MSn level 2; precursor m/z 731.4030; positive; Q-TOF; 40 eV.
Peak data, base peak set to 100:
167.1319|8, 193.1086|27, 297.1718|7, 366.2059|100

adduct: [2M+H]+
formula: C19H23N7O
precursor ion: C38H47N14O2+
fragments: 366.2059 C19H24N7O+; 297.1718 C17H21N4O+; 193.1086 C9H13N4O+
smiles: c1cccc(-n2cc(NC(=O)N3CCCC(Cn4ccnn4)C3)c(C)n2)c1
